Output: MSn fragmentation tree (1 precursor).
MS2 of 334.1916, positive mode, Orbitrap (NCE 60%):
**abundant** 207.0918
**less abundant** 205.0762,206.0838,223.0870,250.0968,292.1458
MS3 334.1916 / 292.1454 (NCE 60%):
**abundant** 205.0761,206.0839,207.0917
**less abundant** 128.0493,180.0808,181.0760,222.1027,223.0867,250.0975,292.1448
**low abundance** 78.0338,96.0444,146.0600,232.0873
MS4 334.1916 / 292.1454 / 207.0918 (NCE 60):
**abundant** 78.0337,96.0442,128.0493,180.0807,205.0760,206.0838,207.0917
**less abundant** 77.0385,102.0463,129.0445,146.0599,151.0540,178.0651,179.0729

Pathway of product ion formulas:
C21H24N3O+, minus C3H6 gives C18H18N3O+, minus C4H7NO gives C14H11N2+
Question: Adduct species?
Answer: [M+H]+
Question: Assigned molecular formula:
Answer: C21H23N3O
Question: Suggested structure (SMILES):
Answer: CCCN(CCC)C(=O)c1cc(-c2ccccn2)nc2ccccc12
Question: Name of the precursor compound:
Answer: N,N-dipropyl-2-pyridin-2-ylquinoline-4-carboxamide
